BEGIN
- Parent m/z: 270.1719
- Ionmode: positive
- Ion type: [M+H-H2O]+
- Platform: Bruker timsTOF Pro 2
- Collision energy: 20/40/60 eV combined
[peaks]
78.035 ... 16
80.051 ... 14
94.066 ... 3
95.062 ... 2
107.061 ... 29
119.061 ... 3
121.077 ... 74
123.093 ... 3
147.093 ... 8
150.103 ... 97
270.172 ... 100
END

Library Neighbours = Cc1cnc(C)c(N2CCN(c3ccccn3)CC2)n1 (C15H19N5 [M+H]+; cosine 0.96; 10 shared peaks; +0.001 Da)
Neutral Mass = 287.1746
Candidate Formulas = C12H22FN5O2 (-2.0 ppm), C15H21N5O (+2.0 ppm), C14H26ClN3O (-4.4 ppm), C9H23F2N5O3 (-5.9 ppm), C10H21F4N5 (+6.5 ppm); 10 CHNOPSFCl formulas within 10 ppm
Formula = C15H21N5O
Smiles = CCn1cc(C2OCCC2CNc2ncc(C)cn2)cn1
